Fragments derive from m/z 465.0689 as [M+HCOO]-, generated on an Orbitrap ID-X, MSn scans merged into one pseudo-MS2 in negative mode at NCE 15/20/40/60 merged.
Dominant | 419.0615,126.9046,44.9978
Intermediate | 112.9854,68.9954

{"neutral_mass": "420.0699", "formula": "C19H21IN2O", "fragments": "419.0615 C19H20IN2O-; 126.9046 I-", "neutral_losses": "CH2O2 (formic acid from the adduct) to 419.0615", "groups": "amide, tertiary amine, benzene ring, piperidine", "smiles": "O=C(NC1CCN(Cc2ccccc2)CC1)c1ccc(I)cc1", "name": "4-IBP"}
